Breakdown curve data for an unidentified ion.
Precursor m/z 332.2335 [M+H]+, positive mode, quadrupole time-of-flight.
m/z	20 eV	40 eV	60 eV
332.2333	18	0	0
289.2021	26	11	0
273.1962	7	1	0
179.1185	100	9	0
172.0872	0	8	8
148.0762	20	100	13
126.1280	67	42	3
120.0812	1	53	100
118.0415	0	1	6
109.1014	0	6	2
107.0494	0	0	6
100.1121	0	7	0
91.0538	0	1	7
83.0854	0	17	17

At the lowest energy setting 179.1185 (C10H15N2O+) is the base peak; at the highest, 120.0812 (C8H10N+) is.
1. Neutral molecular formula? C19H29N3O2
2. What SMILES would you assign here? c1(C(=O)NC)ccc(CN(C)C(=O)C(N)CC2CCCCC2)cc1
